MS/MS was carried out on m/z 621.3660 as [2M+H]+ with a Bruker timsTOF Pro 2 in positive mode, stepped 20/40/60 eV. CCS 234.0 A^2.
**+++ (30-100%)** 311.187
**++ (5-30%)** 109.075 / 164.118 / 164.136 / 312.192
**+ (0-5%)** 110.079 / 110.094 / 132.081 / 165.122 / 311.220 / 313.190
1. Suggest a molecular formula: C18H22N4O
2. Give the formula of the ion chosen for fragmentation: C36H45N8O2+
3. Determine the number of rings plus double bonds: 10
4. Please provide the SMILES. CC(C(=O)N1CCc2ccccc21)N1CCc2c(ncn2C)C1
